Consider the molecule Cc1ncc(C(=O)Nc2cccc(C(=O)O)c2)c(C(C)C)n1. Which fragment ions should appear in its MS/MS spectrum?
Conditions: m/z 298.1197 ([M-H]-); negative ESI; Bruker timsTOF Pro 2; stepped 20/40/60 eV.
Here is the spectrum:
> 30 %:
135.0931 [C8H11N2-],298.1204 [C16H16N3O3-]
5–30 %:
92.0508 [C6H6N-],107.0614,118.0296 [C7H4NO-],162.0192 [C8H4NO3-],254.1306 [C15H16N3O-]
CCS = 175.0
